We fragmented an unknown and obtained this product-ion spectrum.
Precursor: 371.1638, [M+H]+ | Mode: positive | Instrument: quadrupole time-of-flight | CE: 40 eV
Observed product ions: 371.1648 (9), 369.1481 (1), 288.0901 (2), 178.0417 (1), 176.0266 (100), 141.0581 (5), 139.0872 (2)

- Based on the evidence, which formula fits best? C20H23ClN4O
- Structure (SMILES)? c12cccnc1c(CN1CCC(c3ccnn3CCO)CC1)cc(Cl)c2
